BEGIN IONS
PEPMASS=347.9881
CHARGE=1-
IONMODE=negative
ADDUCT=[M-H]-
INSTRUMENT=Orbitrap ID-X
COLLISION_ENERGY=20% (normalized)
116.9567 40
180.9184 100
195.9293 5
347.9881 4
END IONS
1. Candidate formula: C11H12ClN3O4S2
2. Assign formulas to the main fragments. 195.9293 C4H3ClNO2S2-, 180.9184 C4H2ClO2S2-, 116.9567 C4H2ClS-
3. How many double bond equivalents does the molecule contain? 7
4. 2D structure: Cc1c(C(NS(=O)(=O)c2ccc(Cl)s2)C(=O)O)cnn1C
